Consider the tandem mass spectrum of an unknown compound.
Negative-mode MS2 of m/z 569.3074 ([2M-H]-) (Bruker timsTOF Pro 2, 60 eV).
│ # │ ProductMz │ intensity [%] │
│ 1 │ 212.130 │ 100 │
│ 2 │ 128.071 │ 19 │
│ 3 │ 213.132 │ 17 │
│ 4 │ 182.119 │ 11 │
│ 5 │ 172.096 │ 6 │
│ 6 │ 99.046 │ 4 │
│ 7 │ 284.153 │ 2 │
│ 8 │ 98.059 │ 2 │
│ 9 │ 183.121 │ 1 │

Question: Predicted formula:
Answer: C14H23NO5
Question: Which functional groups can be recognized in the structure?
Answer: carboxylic acid, amide
Question: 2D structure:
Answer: O=C(O)CCN(CC1CCCO1)C(=O)C1CCCOC1
